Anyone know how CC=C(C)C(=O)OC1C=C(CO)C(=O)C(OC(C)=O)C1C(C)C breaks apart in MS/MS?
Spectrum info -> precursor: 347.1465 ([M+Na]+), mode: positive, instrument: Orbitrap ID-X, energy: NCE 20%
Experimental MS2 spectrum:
83.0487 129 C5H7O+
149.0599 75 C9H9O2+
218.1259 173
247.0936 79 C12H16NaO4+
269.1145 76 C15H18NaO3+
287.1260 187 C15H20NaO4+
347.1465 999 C17H24NaO6+
